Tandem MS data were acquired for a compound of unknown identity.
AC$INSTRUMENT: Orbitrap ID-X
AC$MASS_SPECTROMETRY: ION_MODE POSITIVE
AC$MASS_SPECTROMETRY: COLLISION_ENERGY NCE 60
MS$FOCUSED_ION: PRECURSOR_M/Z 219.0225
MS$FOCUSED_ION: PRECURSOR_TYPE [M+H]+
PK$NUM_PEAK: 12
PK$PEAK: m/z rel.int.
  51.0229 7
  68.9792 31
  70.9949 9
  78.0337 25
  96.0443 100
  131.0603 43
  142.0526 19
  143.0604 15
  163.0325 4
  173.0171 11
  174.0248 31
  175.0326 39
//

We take [M+H]+, so the intact neutral weighs 219.0225 - 1.0073 = 218.0152 Da.
Even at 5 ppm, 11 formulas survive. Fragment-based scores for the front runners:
C10H6N2O2S +1.0 ppm, 100%
C5H9F2O5P -1.6 ppm, 3%
C7H7FN2O3S -4.2 ppm, 51%
C5H7ClN6S +5.0 ppm, 21%
Highest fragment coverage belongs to C10H6N2O2S, which deviates by +1.0 ppm and has RDBE 9.
Fragments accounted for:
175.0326 C9H7N2S+, loss of carbon dioxide (CO2)
174.0248 C9H6N2S+, loss of CHO2
173.0171 C9H5N2S+, loss of formic acid (or H2O + CO) (CH2O2)
Cleaved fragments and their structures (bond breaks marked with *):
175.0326 *c1cc2c(nc3ccccn32)s1
174.0248 *c1cc2c(nc3ccccn32)s1
173.0171 *c1cc2c(nc3ccccn32)s1
The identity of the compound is O=C(O)c1cc2c(nc3ccccn32)s1, formula C10H6N2O2S.
